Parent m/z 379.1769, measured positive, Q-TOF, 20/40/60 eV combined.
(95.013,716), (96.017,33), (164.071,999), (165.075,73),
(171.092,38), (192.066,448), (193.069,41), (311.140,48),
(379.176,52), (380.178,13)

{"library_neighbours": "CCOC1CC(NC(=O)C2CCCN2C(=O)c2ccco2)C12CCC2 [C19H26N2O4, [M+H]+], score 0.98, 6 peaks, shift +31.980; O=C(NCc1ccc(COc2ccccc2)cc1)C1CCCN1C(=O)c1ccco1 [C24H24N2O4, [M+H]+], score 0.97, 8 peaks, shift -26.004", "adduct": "[M+H]+", "formula": "C21H22N4O3", "fragments": "311.140 C18H19N2O3+, 192.066 C10H10NO3+, 171.092 C11H11N2+, 164.071 C9H10NO2+, 95.013 C5H3O2+", "smiles": "O=C(NCc1ccc(Cn2cccn2)cc1)C1CCCN1C(=O)c1ccco1", "name": "1-(furan-2-carbonyl)-N-({4-[(1H-pyrazol-1-yl)methyl]phenyl}methyl)pyrrolidine-2-carboxamide"}
